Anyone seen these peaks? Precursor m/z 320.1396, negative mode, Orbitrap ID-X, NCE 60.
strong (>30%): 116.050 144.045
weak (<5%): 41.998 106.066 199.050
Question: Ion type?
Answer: [M-H]-
Question: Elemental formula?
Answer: C19H19N3O2
Question: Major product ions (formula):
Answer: 144.045 C9H6NO-; 116.050 C8H6N-
Question: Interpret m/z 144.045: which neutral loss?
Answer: C10H12N2O
Question: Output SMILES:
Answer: CN(CCNC(=O)c1cc(=O)[nH]c2ccccc12)c1ccccc1
